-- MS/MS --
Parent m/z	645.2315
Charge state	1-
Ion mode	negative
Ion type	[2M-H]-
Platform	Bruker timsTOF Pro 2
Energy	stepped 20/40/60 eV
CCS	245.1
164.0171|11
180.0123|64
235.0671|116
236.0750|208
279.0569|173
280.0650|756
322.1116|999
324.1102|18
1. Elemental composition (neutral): C16H21NO4S
2. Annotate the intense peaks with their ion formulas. 322.1116 C16H20NO4S-; 280.0650 C13H14NO4S-; 236.0750 C12H14NO2S-; 180.0123 C8H6NO2S-
3. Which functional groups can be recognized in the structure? carboxylic acid, amide, benzene ring, pyrrolidine
4. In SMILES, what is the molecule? N1(C(=O)c2ccc(S(=O)C(C)C)cc2)CCC(C)(C(=O)O)C1
5. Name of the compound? 3-methyl-1-[4-(propane-2-sulfinyl)benzoyl]pyrrolidine-3-carboxylic acid
